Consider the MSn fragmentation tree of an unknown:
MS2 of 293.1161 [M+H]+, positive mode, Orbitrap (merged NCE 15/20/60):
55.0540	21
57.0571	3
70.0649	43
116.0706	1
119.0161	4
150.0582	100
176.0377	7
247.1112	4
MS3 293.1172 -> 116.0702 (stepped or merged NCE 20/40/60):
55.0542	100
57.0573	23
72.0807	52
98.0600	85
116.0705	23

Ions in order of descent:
C11H21N2O5S+ -(C6H11NO3S)-> C5H10NO2+
Which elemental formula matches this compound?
C11H20N2O5S
Connectivity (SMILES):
CC(C)C(NC(=O)N(C)C1CCS(=O)(=O)C1)C(=O)O
